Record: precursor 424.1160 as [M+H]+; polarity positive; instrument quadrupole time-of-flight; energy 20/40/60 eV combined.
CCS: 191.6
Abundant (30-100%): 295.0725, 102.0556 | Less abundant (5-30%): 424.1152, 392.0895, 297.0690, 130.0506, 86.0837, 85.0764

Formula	C16H20F3N3O5S
Rdbe	7
Smiles	COC(=O)NC(C)C(=O)N1CCN(S(=O)(=O)c2cccc(C(F)(F)F)c2)CC1
Name	methyl N-[(2S)-1-oxo-1-{4-[3-(trifluoromethyl)benzenesulfonyl]piperazin-1-yl}propan-2-yl]carbamate
